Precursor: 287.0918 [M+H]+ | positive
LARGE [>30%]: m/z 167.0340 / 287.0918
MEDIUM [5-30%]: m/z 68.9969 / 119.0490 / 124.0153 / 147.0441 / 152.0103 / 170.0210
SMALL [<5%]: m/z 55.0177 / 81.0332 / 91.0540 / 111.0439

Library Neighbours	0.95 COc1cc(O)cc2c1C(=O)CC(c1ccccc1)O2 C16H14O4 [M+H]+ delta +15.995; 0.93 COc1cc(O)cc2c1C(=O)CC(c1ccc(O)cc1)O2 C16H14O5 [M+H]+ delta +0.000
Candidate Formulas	C7H16F2N6S2 (-0.2 ppm), C8H16ClFN4O4 (+0.4 ppm), C7H16FN4O5P (+1.0 ppm), C16H14O5 (+1.4 ppm); 18 CHNOPSFCl formulas within 5 ppm
Formula	C16H14O5
Precursor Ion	C16H15O5+
Np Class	Shikimates and Phenylpropanoids > Flavonoids > Chalcones
Name	Helichrysetin
Smiles	COc1cc(O)cc(O)c1C(=O)C=Cc1ccc(O)cc1
Instrument	Orbitrap ID-X
Collision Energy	merged NCE 20/30/60
